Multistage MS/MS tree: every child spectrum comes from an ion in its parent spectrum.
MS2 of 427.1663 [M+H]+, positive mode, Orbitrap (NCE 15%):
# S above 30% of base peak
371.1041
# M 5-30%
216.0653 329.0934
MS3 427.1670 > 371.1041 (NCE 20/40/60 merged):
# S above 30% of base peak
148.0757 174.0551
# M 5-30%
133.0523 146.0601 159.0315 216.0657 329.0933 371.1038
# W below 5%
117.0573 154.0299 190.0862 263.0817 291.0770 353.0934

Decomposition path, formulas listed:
C23H24FN2O5+ -(C4H8)-> C19H16FN2O5+
Q: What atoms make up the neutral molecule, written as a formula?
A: C23H23FN2O5
Q: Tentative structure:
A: c12ccc(OC)cc1c(C(=O)Nc1cc(C(=O)OC(C)(C)C)ccc1F)cn2C(C)=O
Q: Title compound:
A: CBP/p300-IN-1
